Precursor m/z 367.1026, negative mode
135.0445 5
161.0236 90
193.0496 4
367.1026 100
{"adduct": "[M-H]-", "formula": "C17H20O9", "fragments": "193.0496 C10H9O4-; 161.0236 C9H5O3-; 135.0445 C8H7O2-", "class": "Alcohols and polyols", "groups": "ester; phenol; alcohol; methoxy; benzene ring", "smiles": "COC(=O)C1(O)CC(O)C(O)C(OC(=O)C=Cc2ccc(O)c(O)c2)C1", "reported_from": "Sinoadina racemosa, Chimarrhis turbinata and 16 more", "instrument": "Orbitrap ID-X", "collision_energy": "20% (normalized)"}
